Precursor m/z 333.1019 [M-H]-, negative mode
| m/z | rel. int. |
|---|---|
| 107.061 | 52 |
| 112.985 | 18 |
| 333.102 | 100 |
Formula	C15H18N4O3S
Precursor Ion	C15H17N4O3S-
Fragments	107.061 C6H7N2-
Smiles	CCn1nc(C(=O)Nc2ccnc(S(C)(=O)=O)c2)cc1C1CC1
Name	5-cyclopropyl-1-ethyl-N-(2-methanesulfonylpyridin-4-yl)-1H-pyrazole-3-carboxamide
Instrument	Orbitrap ID-X, MSn scans merged into one pseudo-MS2
Collision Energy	stepped or merged NCE 20/40/45/60
